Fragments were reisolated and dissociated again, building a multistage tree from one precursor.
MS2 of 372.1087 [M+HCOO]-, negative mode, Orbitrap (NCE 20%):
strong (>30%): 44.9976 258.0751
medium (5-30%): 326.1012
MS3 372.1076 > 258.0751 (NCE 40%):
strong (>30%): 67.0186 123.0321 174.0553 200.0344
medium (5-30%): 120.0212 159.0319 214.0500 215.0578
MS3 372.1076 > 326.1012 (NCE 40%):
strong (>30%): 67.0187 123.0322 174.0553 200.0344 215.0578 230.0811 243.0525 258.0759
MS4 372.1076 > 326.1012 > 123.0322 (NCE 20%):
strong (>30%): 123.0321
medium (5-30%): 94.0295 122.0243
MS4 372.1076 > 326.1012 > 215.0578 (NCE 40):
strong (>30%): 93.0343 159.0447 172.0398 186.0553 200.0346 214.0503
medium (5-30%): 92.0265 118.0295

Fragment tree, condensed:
C19H18NO7- -(CH2O2)-> C18H16NO5- -(C12H11O3)-> C6H5NO2-
C19H18NO7- -(CH2O2)-> C18H16NO5- -(C6H7O2)-> C12H9NO3-
Formula: C18H17NO5
Smiles: COc1ccc(C(=O)NCC(O)(c2ccoc2)c2ccco2)cc1
